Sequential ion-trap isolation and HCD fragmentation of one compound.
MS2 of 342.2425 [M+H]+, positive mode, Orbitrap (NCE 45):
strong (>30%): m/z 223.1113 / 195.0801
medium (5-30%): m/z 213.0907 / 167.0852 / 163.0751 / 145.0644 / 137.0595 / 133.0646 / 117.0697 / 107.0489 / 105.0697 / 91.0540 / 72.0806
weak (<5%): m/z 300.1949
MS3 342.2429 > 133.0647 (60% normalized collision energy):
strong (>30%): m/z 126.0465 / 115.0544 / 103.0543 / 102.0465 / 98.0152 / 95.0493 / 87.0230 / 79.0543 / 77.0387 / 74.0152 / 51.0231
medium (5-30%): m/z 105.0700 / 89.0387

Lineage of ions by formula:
C22H32NO2+ -(C13H23NO)-> C9H9O+
FORMULA: C22H31NO2
NAME: Desfesoterodine
SMILES: CC(C)N(CCC(c1ccccc1)c1cc(CO)ccc1O)C(C)C
